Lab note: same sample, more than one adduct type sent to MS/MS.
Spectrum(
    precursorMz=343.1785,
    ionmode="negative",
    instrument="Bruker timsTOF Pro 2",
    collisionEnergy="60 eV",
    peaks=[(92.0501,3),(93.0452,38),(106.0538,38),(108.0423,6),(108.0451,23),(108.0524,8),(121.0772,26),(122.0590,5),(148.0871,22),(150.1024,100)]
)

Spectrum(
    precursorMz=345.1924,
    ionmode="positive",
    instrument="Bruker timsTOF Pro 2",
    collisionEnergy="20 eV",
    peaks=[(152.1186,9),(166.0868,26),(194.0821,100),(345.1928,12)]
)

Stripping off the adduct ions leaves 344.1858 from 343.1785 as [M-H]-, 344.1851 from 345.1924 as [M+H]+.
Formula	C18H24N4O3
Fragments	from the [M+H]+ precursor, 194.0821 C10H12NO3+, 166.0868 C9H12NO2+, 152.1186 C8H14N3+
Smiles	c1cn(CC(C)(O)C(=O)N2CCC(c3c[nH]cn3)CC2)c(=O)cc1C
Name	1-{2-hydroxy-3-[4-(1H-imidazol-4-yl)piperidin-1-yl]-2-methyl-3-oxopropyl}-4-methyl-1,2-dihydropyridin-2-one
